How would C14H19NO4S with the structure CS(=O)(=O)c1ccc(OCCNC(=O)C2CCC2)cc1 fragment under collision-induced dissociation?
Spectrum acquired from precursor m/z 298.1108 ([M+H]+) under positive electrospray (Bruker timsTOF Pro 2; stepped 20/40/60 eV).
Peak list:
{83.0494=20 = C5H7O+; 94.0414=5 = C6H6O+; 98.0605=46 = C5H8NO+; 126.0918=46 = C7H12NO+; 173.0276=5 = C7H9O3S+; 216.0693=100 = C9H14NO3S+; 298.1112=32 = C14H20NO4S+}
